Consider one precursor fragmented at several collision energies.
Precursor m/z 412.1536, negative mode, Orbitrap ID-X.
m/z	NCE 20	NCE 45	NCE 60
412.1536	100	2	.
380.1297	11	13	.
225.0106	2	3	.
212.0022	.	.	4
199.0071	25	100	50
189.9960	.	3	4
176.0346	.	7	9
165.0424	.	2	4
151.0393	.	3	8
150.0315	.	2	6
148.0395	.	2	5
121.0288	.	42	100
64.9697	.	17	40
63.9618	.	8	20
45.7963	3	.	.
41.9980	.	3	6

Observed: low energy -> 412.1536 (C18H26N3O6S-) base peak; high energy -> 121.0288 (C7H5O2-) base peak.
Adduct: [M-H]-
Fragments: 380.1297 C17H22N3O5S-, 199.0071 C8H7O4S-, 121.0288 C7H5O2-, 64.9697 HO2S-, 63.9618 O2S-
Formula: C18H27N3O6S
Smiles: COC(=O)c1ccc(OC)c(S(=O)(=O)NCC2CCN(C(=O)N(C)C)CC2)c1
